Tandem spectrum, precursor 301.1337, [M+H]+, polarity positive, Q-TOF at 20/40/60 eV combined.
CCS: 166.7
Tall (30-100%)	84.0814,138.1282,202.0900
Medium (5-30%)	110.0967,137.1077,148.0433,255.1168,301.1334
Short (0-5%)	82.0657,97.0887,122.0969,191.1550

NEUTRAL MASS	300.1256
FRAGMENTS	202.0900 C9H16NO2S+; 148.0433 C5H10NO2S+; 84.0814 C5H10N+
DIAGNOSTIC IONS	84.0814 = tetrahydropyridinium (piperidine type)
FORMULA	C12H20N4O3S
SMILES	O=S(=O)(CC1CC1)N1CCCC(n2cc(CO)nn2)C1
